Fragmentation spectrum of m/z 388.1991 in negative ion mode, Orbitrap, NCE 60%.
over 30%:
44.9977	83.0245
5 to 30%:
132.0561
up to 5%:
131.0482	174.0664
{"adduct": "[M+HCOO]-", "formula": "C18H25N5O2", "smiles": "c1c(NC(=O)NCCC2CCN(C)CC2)cccc1-c1noc(C)n1"}
